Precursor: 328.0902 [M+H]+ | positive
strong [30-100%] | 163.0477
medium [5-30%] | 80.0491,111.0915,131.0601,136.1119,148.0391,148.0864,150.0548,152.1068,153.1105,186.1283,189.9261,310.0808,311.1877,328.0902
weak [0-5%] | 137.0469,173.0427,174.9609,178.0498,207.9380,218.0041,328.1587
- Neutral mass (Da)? 327.0831
- Composition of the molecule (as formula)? C14H12F3N3O3
- Fragmentation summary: 310.0808 C14H11F3N3O2+; 163.0477 C6H6F3N2+; 150.0548 C8H8NO2+; 148.0391 C8H6NO2+; 80.0491 C5H6N+
- Instrument: Orbitrap ID-X
- CE: NCE 30%
